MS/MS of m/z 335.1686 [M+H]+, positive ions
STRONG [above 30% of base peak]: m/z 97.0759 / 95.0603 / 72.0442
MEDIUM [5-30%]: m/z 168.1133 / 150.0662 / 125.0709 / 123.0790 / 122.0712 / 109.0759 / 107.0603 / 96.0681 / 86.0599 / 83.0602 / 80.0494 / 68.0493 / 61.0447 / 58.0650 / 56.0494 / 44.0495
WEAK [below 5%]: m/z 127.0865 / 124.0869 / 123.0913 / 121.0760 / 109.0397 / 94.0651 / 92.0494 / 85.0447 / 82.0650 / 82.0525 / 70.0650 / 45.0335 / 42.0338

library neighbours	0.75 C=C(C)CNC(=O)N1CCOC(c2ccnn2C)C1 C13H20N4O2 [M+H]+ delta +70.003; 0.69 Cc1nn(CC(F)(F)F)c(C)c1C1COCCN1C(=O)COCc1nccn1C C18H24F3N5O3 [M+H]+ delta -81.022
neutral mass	334.1617
formula	C14H21F3N4O2
smiles	CC(C)C(NC(=O)N1CCOC(c2ccnn2C)C1)C(F)(F)F
instrument	Orbitrap ID-X
collision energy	60% (normalized)
